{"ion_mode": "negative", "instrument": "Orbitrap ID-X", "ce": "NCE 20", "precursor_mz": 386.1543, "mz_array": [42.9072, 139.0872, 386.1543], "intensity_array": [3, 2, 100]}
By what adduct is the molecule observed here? [M-H]-. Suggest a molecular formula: C20H25N3O3S. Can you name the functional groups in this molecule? amide; lactam; benzene ring; thiazole. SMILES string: C(C)C(CC)C(=O)Nc1nc(-c2ccc3c(c2)N(CC)C(=O)CO3)c(C)s1.
